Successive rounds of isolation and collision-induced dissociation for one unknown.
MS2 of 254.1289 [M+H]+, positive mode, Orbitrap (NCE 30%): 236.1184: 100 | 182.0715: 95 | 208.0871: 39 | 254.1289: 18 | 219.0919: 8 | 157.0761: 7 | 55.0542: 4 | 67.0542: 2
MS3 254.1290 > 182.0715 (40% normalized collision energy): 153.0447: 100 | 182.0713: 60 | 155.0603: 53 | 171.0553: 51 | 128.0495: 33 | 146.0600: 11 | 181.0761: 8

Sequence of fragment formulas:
C15H16N3O+ -(C4H8O)-> C11H8N3+
{"formula": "C15H15N3O", "smiles": "N#Cc1cc2ccccc2nc1N1CCC(O)CC1"}
